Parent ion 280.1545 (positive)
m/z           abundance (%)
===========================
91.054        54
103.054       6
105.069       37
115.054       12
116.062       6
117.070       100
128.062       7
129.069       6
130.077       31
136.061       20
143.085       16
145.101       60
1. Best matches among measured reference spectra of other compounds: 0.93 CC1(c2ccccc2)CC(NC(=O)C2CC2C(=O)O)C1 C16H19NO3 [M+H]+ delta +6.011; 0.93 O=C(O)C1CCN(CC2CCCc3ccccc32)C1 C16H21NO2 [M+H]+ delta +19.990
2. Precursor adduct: [M+H]+
3. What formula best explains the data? C16H17N5
4. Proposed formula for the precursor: C16H18N5+
5. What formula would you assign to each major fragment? 145.101 C11H13+, 117.070 C9H9+, 91.054 C7H7+
6. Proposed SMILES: c1cccc2c1C(CNc1ncnc3[nH]ncc13)CCC2
7. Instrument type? Orbitrap ID-X
8. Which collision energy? NCE 60
